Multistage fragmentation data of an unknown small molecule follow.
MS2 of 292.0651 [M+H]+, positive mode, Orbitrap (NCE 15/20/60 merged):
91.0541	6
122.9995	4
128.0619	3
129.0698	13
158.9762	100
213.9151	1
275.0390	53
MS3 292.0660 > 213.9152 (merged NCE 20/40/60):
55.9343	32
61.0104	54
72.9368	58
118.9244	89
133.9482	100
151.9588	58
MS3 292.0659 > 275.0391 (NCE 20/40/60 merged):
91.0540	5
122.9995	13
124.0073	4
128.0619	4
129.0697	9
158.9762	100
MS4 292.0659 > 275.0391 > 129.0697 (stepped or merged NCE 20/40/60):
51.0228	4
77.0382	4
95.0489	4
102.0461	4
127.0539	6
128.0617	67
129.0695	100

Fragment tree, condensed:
C16H16Cl2N+ -(H3N)-> C16H13Cl2+ -(C6H4Cl2)-> C10H9+
{"formula": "C16H15Cl2N", "smiles": "C1(c2ccc(Cl)c(Cl)c2)CCC(N)c2ccccc21", "name": "Dasotraline"}
